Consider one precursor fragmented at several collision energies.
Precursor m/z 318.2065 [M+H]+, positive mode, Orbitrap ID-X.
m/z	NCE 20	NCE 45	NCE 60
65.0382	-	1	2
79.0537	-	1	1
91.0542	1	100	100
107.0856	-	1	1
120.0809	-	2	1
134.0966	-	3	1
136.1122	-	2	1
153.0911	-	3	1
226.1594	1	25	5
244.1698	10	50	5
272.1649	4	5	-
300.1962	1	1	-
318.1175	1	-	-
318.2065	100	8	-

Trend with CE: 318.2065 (C19H28NO3+) dominant early, 91.0542 (C7H7+) dominant late.
Formula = C19H27NO3
Smiles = CCOC(=O)C12CCC(O)CC1CCN(Cc1ccccc1)C2
